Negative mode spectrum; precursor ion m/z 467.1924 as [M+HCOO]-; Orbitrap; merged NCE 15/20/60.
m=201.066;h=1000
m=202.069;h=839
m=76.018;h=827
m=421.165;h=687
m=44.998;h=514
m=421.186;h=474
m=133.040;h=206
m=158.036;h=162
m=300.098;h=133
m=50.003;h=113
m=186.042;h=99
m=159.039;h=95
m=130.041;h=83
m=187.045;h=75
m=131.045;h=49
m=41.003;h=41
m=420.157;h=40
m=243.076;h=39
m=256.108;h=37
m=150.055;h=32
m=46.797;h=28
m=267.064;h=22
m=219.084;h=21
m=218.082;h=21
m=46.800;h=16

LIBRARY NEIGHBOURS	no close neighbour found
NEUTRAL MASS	422.1954
CANDIDATE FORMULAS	C13H32FN4O8P (0.0 ppm), C17H31ClN4O6 (+2.3 ppm), C23H26N4O4 (-2.9 ppm); 67 CHNOPSFCl formulas within 5 ppm
FORMULA	C23H26N4O4
PRECURSOR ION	C24H27N4O6-
FRAGMENTS	421.186 C23H25N4O4-; 256.108 C14H14N3O2-; 50.003 C3N-; 41.003 C2HO-
SMILES	COc1ccc(-n2c(=O)n(C)c(=O)c3cc(C(=O)NC4CCCCCC4)cnc32)cc1
NAME	N-CYCLOHEPTYL-1-(4-METHOXYPHENYL)-3-METHYL-2,4-DIOXO-1H,2H,3H,4H-PYRIDO[2,3-D]PYRIMIDINE-6-CARBOXAMIDE
